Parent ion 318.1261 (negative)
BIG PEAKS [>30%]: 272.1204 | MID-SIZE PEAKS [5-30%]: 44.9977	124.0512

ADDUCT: [M+HCOO]-
NEUTRAL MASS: 273.1277
FORMULA: C15H16FN3O
SMILES: CC1(c2ccc(F)cc2)CC1NC(=O)Cc1ccn[nH]1
INSTRUMENT: Orbitrap ID-X
COLLISION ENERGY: NCE 15
